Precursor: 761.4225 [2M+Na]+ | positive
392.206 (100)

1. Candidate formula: C20H27N5O2
2. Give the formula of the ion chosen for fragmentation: C40H54N10NaO4+
3. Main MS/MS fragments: 392.206 C20H27N5NaO2+
4. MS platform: Bruker timsTOF Pro 2
5. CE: 40 eV
6. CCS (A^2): 274.2
